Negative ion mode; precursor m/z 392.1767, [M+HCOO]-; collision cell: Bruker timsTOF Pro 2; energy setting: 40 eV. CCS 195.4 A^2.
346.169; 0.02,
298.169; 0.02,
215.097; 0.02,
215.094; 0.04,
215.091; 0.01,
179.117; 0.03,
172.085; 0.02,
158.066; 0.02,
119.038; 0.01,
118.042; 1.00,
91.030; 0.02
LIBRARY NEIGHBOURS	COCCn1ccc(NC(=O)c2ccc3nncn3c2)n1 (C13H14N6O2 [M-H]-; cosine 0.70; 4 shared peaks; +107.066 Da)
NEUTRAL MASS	347.1780
FORMULA	C17H25N5OS
GROUPS	urea; thioether; pyridine
SMILES	CSC1CCC(NC(=O)NC(c2nnc3ccccn23)C(C)C)C1
